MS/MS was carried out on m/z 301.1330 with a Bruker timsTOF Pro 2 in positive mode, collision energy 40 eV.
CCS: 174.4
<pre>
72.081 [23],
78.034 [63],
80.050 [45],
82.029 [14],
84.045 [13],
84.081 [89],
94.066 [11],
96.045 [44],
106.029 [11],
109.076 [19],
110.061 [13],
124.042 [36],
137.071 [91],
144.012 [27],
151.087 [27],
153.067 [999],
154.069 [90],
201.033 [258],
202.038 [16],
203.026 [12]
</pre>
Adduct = [M+H]+
Neutral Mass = 300.1256
Candidate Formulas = C12H20N4O3S (+0.4 ppm), C11H22ClFN2O4 (+1.7 ppm), C13H13FN8 (+3.3 ppm); 37 CHNOPSFCl formulas within 10 ppm
Formula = C12H20N4O3S
Groups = amide; tertiary amine; sulfonamide
Smiles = CNC(=O)c1cc(S(=O)(=O)N2CC(N(C)C)C2)cn1C
